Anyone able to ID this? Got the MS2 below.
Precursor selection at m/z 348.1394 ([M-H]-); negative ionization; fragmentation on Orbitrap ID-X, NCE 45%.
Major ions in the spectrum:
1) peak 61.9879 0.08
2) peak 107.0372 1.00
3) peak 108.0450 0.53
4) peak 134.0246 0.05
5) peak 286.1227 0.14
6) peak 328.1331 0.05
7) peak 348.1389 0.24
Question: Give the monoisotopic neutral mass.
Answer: 349.1478
Question: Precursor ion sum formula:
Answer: C22H19FNO2-
Question: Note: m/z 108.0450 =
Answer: C6H6NO-
Question: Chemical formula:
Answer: C22H20FNO2
Question: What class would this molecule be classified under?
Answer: Benzene and substituted derivatives / Biphenyls and derivatives
Question: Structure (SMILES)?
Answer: O=C(CCCc1ccc(-c2ccccc2F)cc1)Nc1ccc(O)cc1
Question: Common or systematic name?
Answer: CMPD1
